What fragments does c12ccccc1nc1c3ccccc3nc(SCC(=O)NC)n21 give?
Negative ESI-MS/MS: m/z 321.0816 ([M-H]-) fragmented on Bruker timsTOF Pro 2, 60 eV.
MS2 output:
low abundance (below 5%)	193.078,206.071,206.075,219.082,232.072,232.076,235.067,247.098
less abundant (5-30%)	191.062,250.044
abundant (above 30% of base peak)	218.073,234.068
